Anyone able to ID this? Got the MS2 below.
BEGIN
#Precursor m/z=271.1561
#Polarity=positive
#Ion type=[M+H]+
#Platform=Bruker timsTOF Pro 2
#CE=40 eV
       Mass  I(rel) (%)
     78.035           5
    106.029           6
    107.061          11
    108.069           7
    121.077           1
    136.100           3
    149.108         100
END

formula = C15H18N4O
smiles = C1CCc2nc(CCNC(=O)c3cccnc3)cn2C1
